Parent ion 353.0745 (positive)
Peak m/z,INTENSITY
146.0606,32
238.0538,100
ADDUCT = [M+H]+
FORMULA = C14H16N4O3S2
FRAGMENTS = 238.0538 C11H12NO3S+, 146.0606 C9H8NO+
GROUPS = amide, aniline nitrogen, sulfonamide, benzene ring
SMILES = Cc1nnc(NC(=O)c2ccc(N3CCCS3(=O)=O)cc2C)s1
INSTRUMENT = Bruker timsTOF Pro 2
COLLISION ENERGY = 40 eV
CCS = 187.4
